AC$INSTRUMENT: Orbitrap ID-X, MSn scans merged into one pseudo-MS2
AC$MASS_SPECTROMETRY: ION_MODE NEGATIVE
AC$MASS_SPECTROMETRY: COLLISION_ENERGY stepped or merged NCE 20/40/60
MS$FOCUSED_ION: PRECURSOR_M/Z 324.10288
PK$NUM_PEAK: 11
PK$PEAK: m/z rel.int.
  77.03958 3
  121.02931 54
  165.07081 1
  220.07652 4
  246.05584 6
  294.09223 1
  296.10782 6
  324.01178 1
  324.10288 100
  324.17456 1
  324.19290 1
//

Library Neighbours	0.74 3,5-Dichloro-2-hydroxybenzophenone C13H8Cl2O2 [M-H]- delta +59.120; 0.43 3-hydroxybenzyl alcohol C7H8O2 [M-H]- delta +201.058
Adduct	[M-H]-
Formula	C22H15NO2
Precursor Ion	C22H14NO2-
Smiles	O=C(c1ccccc1)c1c(-c2ccccc2)[nH]c2ccccc2c1=O
